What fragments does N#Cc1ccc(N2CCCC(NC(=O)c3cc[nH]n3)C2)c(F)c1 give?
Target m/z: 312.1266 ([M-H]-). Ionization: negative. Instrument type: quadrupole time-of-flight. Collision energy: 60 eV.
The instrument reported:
67.030 9 C3H3N2-
88.019 6 C6H2N-
92.025 16 C4H2N3-
115.030 46 C7H3N2-
120.027 2 C7H3FN-
135.037 100 C7H4FN2-
